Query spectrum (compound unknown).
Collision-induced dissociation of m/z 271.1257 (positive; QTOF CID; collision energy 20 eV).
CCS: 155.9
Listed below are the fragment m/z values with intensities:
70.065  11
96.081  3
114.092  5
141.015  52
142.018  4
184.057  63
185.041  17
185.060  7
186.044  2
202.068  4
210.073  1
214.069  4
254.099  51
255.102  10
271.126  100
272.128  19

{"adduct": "[M+H]+", "formula": "C13H16F2N2O2", "smiles": "CC(N)C1CN(C(=O)c2cccc(F)c2F)CCO1"}
